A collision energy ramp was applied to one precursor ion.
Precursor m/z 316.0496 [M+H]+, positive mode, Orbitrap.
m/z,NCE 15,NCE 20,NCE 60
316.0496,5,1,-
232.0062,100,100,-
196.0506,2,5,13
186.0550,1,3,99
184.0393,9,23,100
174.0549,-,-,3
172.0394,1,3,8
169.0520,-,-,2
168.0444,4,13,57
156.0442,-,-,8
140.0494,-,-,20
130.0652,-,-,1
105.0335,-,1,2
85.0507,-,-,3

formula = C13H9N5O3S
smiles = n1cnc(NS(=O)(=O)c2ccc3c4c(cccc24)C(=O)N3)[nH]1
name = 2-oxo-N-(1H-1,2,4-triazol-5-yl)-1,2-dihydrobenzo[cd]indole-6-sulfonamide
